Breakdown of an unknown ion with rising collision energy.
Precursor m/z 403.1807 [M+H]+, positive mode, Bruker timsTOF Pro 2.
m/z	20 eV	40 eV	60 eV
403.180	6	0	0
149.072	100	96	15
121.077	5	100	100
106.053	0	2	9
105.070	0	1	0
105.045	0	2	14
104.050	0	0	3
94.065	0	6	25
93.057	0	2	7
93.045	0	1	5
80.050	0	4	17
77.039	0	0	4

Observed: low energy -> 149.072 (C8H9N2O+) base peak; high energy -> 121.077 (C7H9N2+) base peak.
Formula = C20H26N4O3S
Smiles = C1CN(S(=O)(=O)c2cc(C)ccc2C)CCN1C(=O)c1cnn(C)c1C1CC1
